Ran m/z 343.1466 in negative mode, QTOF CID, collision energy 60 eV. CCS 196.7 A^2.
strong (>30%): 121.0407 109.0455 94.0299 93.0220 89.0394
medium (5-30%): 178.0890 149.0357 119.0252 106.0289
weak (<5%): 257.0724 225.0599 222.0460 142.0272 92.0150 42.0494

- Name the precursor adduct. [M-H]-
- Monoisotopic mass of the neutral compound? 344.1536
- What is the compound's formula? C19H21FN2O3
- Major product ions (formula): 121.0407 C6H5N2O-; 109.0455 C7H6F-; 94.0299 C5H4NO-; 93.0220 C5H3NO-; 89.0394 C7H5-
- How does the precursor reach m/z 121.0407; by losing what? C13H15FO2
- Annotated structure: c1cc(C(=O)NCc2ccnc(OC3CCOCC3)c2)cc(F)c1C
- Exam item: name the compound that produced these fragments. 3-fluoro-4-methyl-N-{[2-(oxan-4-yloxy)pyridin-4-yl]methyl}benzamide
